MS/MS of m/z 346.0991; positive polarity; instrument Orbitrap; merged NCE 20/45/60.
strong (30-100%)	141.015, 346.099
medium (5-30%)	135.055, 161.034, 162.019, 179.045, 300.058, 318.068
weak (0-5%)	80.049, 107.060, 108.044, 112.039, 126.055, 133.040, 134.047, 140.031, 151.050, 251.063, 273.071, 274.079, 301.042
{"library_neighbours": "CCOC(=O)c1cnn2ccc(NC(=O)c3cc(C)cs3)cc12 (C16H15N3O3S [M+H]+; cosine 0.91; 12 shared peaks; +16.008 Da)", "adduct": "[M+H]+", "neutral_mass": "345.0925", "formula": "C17H13F2N3O3", "fragments": "318.068 C15H10F2N3O3+, 301.042 C15H7F2N2O3+, 300.058 C15H8F2N3O2+, 274.079 C14H10F2N3O+, 161.034 C8H5N2O2+, 141.015 C7H3F2O+, 135.055 C7H7N2O+", "groups": "ester, amide, benzene ring, pyridine, pyrazole, aryl fluoride", "smiles": "CCOC(=O)c1cnn2ccc(NC(=O)c3c(F)cccc3F)cc12", "name": "ethyl 5-(2,6-difluorobenzamido)pyrazolo[1,5-a]pyridine-3-carboxylate"}
